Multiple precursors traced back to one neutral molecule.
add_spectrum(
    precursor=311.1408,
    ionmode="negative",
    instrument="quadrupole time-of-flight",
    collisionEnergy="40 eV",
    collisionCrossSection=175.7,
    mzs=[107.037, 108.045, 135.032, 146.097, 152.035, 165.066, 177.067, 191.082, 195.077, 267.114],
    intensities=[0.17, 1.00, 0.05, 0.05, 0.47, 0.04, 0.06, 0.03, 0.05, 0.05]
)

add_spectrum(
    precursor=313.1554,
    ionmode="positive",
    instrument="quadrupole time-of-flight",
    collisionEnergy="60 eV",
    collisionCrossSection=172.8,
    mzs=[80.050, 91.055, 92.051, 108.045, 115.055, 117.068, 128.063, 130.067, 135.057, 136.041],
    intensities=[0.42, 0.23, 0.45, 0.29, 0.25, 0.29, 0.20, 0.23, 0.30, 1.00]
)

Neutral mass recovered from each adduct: 312.1481 from 311.1408 as [M-H]-; 312.1481 from 313.1554 as [M+H]+.
Question: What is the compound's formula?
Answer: C18H20N2O3
Question: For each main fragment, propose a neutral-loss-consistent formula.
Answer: from the [M-H]- precursor, 195.077 C9H11N2O3-, 177.067 C9H9N2O2-, 135.032 C7H5NO2-, 108.045 C6H6NO-, 107.037 C6H5NO-
Question: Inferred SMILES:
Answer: Cc1cc(=O)c(C(=O)N2CCOC(c3ccccc3C)C2)c[nH]1
Question: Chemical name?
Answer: 2-methyl-5-[2-(2-methylphenyl)morpholine-4-carbonyl]-1,4-dihydropyridin-4-one
